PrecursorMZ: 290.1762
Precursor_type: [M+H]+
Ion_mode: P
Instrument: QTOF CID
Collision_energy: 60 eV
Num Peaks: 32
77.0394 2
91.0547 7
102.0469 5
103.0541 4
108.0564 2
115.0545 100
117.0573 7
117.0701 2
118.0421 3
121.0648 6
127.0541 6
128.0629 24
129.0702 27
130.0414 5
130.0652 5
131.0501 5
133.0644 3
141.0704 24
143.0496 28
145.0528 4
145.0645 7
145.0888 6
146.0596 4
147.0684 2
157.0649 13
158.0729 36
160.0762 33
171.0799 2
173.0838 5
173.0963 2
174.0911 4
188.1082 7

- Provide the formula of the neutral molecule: C17H23NO3
- Proposed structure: C(C(=O)N1Cc2ccc(OC)cc2C2(CC2)C1)C(C)OC
- Identify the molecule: 3-methoxy-1-{6'-methoxy-2',3'-dihydro-1'H-spiro[cyclopropane-1,4'-isoquinolin]-2'-yl}butan-1-one
